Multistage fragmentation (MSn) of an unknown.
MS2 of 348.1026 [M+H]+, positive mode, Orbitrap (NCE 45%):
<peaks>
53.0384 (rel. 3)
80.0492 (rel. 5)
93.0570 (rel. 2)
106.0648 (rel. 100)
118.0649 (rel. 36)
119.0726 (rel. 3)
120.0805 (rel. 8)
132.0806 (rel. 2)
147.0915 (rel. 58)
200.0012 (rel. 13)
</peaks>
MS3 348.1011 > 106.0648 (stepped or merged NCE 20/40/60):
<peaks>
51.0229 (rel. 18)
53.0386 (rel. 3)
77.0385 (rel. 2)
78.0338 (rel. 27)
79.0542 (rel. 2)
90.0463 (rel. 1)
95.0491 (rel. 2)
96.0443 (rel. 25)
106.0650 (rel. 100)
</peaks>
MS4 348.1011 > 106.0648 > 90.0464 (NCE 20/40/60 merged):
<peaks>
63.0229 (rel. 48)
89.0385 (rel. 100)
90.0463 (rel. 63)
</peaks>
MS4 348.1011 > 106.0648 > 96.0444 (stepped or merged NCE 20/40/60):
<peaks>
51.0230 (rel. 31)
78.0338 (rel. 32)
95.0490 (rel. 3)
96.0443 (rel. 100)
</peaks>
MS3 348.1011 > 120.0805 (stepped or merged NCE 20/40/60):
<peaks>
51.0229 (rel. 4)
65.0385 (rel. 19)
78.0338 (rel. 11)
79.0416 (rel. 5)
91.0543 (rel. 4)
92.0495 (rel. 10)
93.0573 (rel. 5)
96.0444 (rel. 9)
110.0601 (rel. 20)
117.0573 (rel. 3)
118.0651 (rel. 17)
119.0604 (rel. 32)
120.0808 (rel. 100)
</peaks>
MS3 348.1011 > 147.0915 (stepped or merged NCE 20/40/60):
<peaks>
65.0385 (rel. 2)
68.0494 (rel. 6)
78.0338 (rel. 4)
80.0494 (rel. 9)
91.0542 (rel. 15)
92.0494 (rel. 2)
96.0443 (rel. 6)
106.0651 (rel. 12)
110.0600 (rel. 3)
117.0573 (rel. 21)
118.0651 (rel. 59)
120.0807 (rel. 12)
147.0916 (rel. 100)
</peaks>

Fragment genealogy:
C16H18N3O4S+ -(C9H10N2O4S)-> C7H8N+ -(H2N)-> C7H6+
C16H18N3O4S+ -(C8H8N2O4S)-> C8H10N+
C16H18N3O4S+ -(C7H7NO4S)-> C9H11N2+
Formula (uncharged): C16H17N3O4S. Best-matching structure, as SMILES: c1ccc([N+](=O)[O-])c(S(=O)(=O)N2CCC(c3ccccn3)C2)c1C.
